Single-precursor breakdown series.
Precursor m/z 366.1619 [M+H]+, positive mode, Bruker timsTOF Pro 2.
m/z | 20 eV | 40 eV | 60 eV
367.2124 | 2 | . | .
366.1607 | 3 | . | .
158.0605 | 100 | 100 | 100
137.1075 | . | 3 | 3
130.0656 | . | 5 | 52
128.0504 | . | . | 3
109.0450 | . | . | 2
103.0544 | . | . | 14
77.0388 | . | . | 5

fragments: 158.0605 C10H8NO+; 130.0656 C9H8N+; 103.0544 C8H7+
formula: C21H20FN3O2
smiles: Cc1[nH]c2ccccc2c1C(=O)NC1CCN(Cc2ccc(F)cc2)C1=O
